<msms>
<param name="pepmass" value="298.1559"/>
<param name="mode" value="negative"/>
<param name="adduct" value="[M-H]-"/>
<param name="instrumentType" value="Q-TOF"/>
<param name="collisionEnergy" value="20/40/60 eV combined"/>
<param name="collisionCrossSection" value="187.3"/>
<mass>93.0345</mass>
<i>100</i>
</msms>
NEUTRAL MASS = 299.1634
FORMULA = C17H21N3O2
FRAGMENTS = 93.0345 C6H5O-
GROUPS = amide; benzene ring; pyrrolidine; pyrazole
SMILES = Cc1[nH]nc(C(=O)N2CCCC2COc2ccccc2)c1C
NAME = 4,5-dimethyl-3-[(2S)-2-(phenoxymethyl)pyrrolidine-1-carbonyl]-1H-pyrazole
